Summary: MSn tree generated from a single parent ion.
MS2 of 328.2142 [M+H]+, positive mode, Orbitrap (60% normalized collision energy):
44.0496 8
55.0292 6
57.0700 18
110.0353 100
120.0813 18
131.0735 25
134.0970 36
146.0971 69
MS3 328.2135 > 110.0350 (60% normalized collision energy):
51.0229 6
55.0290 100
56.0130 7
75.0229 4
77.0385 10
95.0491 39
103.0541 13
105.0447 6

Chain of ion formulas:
C18H26N5O+ -(C14H22N2)-> C4H4N3O+
Which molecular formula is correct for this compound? C18H25N5O. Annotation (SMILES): CC(C)(C)n1cc(NC(=O)N2CCN(C)c3ccccc3C2)cn1.
